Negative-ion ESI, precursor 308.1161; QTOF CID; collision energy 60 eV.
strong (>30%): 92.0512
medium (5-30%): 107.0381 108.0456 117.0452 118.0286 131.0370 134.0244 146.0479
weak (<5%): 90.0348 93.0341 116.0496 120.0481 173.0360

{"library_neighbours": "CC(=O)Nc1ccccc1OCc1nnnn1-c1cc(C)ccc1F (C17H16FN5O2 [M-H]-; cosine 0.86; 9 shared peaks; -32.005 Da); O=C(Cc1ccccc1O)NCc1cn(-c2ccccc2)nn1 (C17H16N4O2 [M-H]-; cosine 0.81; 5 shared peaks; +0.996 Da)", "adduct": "[M-H]-", "candidate_formulas": "C13H24FNO2S2 (+0.4 ppm), C16H15N5O2 (+2.6 ppm), C10H20ClN5O4 (+9.7 ppm); 32 CHNOPSFCl formulas within 10 ppm", "formula": "C16H15N5O2", "precursor_ion": "C16H14N5O2-", "smiles": "CC(=O)Nc1ccccc1OCc1nnnn1-c1ccccc1"}
